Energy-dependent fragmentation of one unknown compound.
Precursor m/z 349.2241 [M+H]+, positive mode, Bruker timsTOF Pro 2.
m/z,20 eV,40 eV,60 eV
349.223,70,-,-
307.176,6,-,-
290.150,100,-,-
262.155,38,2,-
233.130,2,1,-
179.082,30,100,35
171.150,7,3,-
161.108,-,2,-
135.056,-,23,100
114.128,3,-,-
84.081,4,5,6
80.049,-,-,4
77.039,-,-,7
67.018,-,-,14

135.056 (C7H7N2O+) becomes the base peak at high energy, while 290.150 (C15H20N3O3+) holds that role at low energy.
1. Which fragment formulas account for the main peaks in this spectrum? 290.150 C15H20N3O3+; 262.155 C14H20N3O2+; 179.082 C9H11N2O2+; 135.056 C7H7N2O+; 67.018 C4H3O+
2. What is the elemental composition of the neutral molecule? C18H28N4O3
3. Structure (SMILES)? CC1Cc2c(C(=O)N3CC(=O)N(C(C)C)C(C)(C)C3)n[nH]c2C(C)O1
